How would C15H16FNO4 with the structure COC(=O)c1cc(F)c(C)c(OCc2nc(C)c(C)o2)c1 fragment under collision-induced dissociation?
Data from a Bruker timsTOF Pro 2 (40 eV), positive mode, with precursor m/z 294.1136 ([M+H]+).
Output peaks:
#M/Z	RelativeIntensity	ion
68.050	6	C4H6N+
69.034	9
82.065	4	C5H8N+
110.061	100	C6H8NO+
111.068	71	C6H9NO+
125.040	4	C7H6FO+
153.035	11	C8H6FO2+
CCS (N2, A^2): 168.1
